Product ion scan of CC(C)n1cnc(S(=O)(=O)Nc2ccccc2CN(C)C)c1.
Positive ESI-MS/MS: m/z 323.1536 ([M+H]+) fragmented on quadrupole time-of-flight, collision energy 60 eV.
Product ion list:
strong (>30%): 118.0655 145.0764
medium (5-30%): 91.0545 106.0655 117.0576 128.0499 170.0720 172.0873
weak (<5%): 77.0388 104.0498 116.0497 143.0611 155.0607
Collision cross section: 172.1
